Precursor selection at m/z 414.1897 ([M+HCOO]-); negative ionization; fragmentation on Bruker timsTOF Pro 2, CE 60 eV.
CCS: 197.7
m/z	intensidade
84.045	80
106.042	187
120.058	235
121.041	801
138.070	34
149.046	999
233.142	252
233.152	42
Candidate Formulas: C18H23N7O2 (+0.5 ppm), C23H25F2NO (+2.9 ppm), C17H30F3NO2S (-9.3 ppm); 49 CHNOPSFCl formulas within 10 ppm
Formula: C18H23N7O2
Precursor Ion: C19H24N7O4-
Groups: amide; imidazole; pyrazole
Smiles: Cn1cc(-c2nc(C3CCCCCN3C(=O)CCc3c[nH]cn3)no2)cn1
